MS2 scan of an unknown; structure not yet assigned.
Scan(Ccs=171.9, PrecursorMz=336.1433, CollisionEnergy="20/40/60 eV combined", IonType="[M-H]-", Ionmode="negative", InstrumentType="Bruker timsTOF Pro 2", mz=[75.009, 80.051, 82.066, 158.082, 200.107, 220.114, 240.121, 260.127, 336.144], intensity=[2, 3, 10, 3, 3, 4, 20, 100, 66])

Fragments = 260.127 C13H17F3NO-; 240.121 C13H16F2NO-; 158.082 C7H12NO3-; 82.066 C5H8N-; 80.051 C5H6N-
Formula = C15H22F3NO4
Smiles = COCC1(C(=O)O)CCCN1C(=O)C1CCCC(C(F)(F)F)C1
